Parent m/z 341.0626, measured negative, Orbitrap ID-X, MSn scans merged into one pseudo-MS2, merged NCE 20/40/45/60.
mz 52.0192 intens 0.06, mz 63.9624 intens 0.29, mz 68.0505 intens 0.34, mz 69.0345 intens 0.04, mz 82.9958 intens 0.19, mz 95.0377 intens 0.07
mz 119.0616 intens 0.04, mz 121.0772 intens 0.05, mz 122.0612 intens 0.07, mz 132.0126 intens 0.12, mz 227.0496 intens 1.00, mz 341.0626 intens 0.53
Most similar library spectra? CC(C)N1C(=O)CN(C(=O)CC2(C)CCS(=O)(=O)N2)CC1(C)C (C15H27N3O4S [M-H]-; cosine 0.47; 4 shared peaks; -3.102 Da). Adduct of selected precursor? [M-H]-. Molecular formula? C14H18N2O4S2. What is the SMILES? Cc1noc(C)c1S(=O)(=O)NC1(c2cccs2)CCOCC1.
